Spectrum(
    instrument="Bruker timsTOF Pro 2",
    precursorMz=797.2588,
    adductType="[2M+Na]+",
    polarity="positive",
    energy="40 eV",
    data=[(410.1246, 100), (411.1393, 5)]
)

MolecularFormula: C20H22ClN3O3
